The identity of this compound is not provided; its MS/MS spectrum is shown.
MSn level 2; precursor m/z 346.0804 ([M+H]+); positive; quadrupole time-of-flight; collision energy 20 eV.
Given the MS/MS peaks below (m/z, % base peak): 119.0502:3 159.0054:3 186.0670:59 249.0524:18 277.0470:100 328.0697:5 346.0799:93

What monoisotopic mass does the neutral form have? 345.0718. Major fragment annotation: 328.0697 C15H14N5S2+; 277.0470 C13H13N2OS2+; 249.0524 C12H13N2S2+; 186.0670 C10H8N3O+. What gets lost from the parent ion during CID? H2O (water) to 328.0697. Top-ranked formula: C15H15N5OS2. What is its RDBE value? 11. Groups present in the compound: amide, thioether, benzene ring, thiazole. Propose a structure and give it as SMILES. CSc1sc(NC(=O)c2ccc(Cn3cncn3)cc2)nc1C.
